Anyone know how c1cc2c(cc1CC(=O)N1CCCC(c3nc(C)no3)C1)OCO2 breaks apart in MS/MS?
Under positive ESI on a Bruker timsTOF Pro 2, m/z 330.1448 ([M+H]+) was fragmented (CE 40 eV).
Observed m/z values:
peak_mz,intensity,ion
77.039,34,C6H5+
82.065,39,C5H8N+
84.081,75,C5H10N+
112.076,40,C6H10NO+
125.071,28,C6H9N2O+
135.044,1000,C8H7O2+
139.087,390,C7H11N2O+
151.087,21,C8H11N2O+
168.114,308,C8H14N3O+
